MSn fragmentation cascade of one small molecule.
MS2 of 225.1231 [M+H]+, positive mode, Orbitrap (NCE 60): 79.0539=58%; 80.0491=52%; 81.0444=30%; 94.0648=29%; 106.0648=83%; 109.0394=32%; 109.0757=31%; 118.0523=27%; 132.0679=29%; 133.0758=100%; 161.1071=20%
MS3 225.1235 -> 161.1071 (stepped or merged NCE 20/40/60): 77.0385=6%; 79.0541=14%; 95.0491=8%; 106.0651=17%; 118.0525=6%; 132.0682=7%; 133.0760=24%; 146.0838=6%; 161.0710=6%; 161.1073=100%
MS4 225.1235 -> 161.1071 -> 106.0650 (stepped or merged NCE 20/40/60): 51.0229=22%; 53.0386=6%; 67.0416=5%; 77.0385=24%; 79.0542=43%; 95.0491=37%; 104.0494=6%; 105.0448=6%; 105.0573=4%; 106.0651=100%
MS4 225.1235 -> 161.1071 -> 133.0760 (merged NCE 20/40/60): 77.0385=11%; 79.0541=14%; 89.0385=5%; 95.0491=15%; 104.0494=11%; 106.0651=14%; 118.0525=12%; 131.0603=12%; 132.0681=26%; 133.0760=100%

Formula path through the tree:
C11H17N2O3+ -(CH4O3)-> C10H13N2+ -(C3H5N)-> C7H8N+
C11H17N2O3+ -(CH4O3)-> C10H13N2+ -(C2H4)-> C8H9N2+
Q: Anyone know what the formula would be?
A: C11H16N2O3
Q: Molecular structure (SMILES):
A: CCn1cc(C(=O)O)c(C2CCOCC2)n1
